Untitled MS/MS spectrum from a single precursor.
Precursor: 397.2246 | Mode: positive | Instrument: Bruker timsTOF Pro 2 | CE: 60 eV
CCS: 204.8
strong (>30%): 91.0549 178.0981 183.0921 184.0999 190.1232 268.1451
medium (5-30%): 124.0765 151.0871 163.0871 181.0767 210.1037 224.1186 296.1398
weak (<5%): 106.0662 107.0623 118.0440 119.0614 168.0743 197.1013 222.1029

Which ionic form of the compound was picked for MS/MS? [M+H]+
So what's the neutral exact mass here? 396.2161
Calculated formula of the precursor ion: C22H29N4O3+
Peaks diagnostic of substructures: 91.0549 = benzyl/tropylium
Neutral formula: C22H28N4O3
Unsaturation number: 11
Translate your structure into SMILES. O=C(Nc1ccc(N2CCOCC2)cn1)C(c1ccccc1)N1CCC(O)CC1
